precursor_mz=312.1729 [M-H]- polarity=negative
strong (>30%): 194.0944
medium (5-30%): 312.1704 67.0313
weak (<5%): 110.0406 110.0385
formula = C18H23N3O2
rdbe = 9
smiles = Cc1ccc(CCN(CC2CCCO2)C(=O)c2cc[nH]n2)cc1
instrument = Bruker timsTOF Pro 2
collision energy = stepped 20/40/60 eV
ccs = 182.5
